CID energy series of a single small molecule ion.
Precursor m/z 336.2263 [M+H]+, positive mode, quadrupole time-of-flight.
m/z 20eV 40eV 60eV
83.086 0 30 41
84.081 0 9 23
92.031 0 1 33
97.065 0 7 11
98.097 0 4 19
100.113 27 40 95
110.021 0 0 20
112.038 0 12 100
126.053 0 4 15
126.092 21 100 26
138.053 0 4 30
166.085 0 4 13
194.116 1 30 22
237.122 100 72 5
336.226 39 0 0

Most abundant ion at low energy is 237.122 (C10H16F3N2O+); at high energy it is 112.038 (C3H5F3N+).
fragments	237.122 C10H16F3N2O+; 194.116 C9H15F3N+; 166.085 C7H11F3N+; 138.053 C5H7F3N+; 126.092 C7H12NO+; 126.053 C4H7F3N+; 112.038 C3H5F3N+; 110.021 C3H3F3N+
formula	C16H28F3N3O
name	4-methyl-N-{2-[1-(2,2,2-trifluoroethyl)piperidin-4-yl]ethyl}piperidine-1-carboxamide
smiles	CC1CCN(C(=O)NCCC2CCN(CC(F)(F)F)CC2)CC1
